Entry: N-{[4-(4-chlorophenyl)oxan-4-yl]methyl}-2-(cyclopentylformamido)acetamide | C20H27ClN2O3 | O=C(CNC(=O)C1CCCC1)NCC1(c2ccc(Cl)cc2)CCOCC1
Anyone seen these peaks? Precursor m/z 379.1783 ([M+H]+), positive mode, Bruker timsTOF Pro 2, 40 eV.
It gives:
69.070[100] (C5H9+), 97.065[93] (C6H9O+), 163.031[85] (C10H8Cl+), 125.016[83] (C7H6Cl+), 191.063[61] (C12H12Cl+)
283.121[34] (C14H20ClN2O2+), 98.097[34] (C6H12N+), 126.091[28] (C7H12NO+), 154.086[27] (C8H12NO2+), 226.100[25] (C12H17ClNO+)
CCS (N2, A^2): 195.4
